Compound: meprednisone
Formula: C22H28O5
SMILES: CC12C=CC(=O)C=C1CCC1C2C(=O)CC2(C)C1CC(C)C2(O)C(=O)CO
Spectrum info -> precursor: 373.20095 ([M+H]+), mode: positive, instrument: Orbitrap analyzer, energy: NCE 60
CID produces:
{"peaks": [[43.01760,19],[91.05386,21],[93.06954,19],[95.08520,24],[105.06959,21],[107.08524,27],[119.08529,27],[121.06456,30],[131.08543,16],[135.08037,17],[147.08046,100],[159.08064,42],[161.09625,16],[171.08075,69],[173.09647,26],[197.09660,22]]}
